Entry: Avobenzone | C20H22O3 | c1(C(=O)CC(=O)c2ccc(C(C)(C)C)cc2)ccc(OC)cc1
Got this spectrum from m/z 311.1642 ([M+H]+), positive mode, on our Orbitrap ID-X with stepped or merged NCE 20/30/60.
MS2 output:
**tall** 135.0440 [C8H7O2+] 161.0960 [C11H13O+]
**medium** 91.0539 [C7H7+] 95.0488 [C6H7O+] 105.0696 [C8H9+] 125.0595 146.0725 [C10H10O+] 177.0547 [C10H9O3+] 311.1642 [C20H23O3+]
**short** 57.0697 [C4H9+] 68.9968 [C3HO2+] 77.0383 [C6H5+] 79.0538 [C6H7+] 92.0254 [C6H4O+] 118.0774 [C9H10+]
